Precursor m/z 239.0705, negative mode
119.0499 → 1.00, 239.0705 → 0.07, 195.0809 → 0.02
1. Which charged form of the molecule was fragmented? [M-H]-
2. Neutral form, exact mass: 240.0786
3. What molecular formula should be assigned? C15H12O3
4. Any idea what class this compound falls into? Flavans
5. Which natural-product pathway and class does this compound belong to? Shikimates and Phenylpropanoids > Flavonoids > Flavanones
6. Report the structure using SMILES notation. O=C1CC(c2ccc(O)cc2)Oc2ccccc21
7. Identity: 2-(4-HYDROXY-PHENYL)-CHROMAN-4-ONE
8. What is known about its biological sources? Dianthus caryophyllus
9. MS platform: Orbitrap ID-X
10. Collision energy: NCE 30
